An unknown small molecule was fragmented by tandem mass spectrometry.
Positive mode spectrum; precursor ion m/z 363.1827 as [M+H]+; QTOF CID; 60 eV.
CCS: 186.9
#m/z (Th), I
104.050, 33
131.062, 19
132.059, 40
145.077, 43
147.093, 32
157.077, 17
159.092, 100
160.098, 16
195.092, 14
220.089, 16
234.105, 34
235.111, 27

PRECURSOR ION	C21H23N4O2+
FORMULA	C21H22N4O2
RDBE	13
GROUPS	amide, benzene ring, imidazole
SMILES	O=C(NC1CC1)c1cccc(NC(=O)Cn2c(CC)nc3ccccc32)c1
NAME	N-cyclopropyl-3-[2-(2-ethyl-1H-1,3-benzodiazol-1-yl)acetamido]benzamide
